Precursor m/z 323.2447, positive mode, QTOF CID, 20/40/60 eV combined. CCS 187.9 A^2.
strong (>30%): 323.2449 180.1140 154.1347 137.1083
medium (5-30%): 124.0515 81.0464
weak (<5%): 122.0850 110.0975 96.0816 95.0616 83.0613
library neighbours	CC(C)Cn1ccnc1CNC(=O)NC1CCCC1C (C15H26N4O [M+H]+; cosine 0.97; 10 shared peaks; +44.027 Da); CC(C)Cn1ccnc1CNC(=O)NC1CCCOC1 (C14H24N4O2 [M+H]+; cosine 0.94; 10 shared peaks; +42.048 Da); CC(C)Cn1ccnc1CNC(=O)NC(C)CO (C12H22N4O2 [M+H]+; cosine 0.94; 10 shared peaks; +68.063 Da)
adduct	[M+H]+
formula	C17H30N4O2
fragments	180.1140 C9H14N3O+, 154.1347 C8H16N3+, 137.1083 C8H13N2+, 124.0515 C5H6N3O+, 81.0464 C4H5N2+
smiles	CC(C)Cn1ccnc1CNC(=O)NC1CC(C)(C)OC1(C)C
